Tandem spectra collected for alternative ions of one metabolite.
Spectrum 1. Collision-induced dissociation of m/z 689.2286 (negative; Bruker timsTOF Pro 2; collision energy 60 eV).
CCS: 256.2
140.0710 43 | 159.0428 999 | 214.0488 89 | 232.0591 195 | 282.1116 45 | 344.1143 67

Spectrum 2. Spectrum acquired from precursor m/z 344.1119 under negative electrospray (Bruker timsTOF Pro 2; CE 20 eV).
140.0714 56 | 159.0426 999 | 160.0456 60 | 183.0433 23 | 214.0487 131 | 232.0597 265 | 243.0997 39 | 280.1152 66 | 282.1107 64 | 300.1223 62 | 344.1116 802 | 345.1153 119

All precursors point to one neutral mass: 345.1179 from 689.2286 as [2M-H]-; 345.1192 from 344.1119 as [M-H]-.
What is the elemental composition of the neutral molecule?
C16H18F3NO4
Which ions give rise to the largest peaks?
from the [2M-H]- precursor, 282.1116 C15H15F3NO-; 232.0591 C10H9F3NO2-; 214.0488 C10H7F3NO-; 159.0428 C8H6F3-; 140.0710 C7H10NO2-
Structure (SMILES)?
O=C(O)CN(Cc1ccc(C(F)(F)F)cc1)C(=O)C1CCCOC1
